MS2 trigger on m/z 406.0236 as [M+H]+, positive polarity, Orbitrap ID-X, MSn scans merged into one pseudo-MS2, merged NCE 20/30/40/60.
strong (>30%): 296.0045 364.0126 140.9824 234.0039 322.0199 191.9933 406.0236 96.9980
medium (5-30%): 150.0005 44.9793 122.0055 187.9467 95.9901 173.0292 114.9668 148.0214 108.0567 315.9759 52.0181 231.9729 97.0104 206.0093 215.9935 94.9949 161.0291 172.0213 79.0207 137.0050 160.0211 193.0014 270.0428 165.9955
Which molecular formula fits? C18H15NO4S3. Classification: Thienopyridines. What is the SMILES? COc1ccc(S(=O)(=O)c2csc3c2NC(=O)CC3c2ccsc2)cc1.
